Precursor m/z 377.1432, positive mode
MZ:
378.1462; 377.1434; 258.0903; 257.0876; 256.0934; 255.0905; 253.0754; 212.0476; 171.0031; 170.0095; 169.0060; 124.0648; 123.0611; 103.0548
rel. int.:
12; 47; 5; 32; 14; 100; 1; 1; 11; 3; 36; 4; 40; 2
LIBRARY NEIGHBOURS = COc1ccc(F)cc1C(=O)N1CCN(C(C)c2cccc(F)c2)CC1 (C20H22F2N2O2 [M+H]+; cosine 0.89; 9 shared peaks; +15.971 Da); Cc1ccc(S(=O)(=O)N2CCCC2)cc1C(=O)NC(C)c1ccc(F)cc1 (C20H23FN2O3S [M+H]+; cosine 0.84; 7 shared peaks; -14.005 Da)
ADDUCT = [M+H]+
FORMULA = C20H22ClFN2O2
GROUPS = amide; methoxy; tertiary amine; benzene ring; piperazine; aryl fluoride; aryl chloride
SMILES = COc1ccc(Cl)cc1C(=O)N1CCN(C(C)c2cccc(F)c2)CC1
INSTRUMENT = Bruker timsTOF Pro 2
COLLISION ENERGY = 20 eV
CCS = 190.2
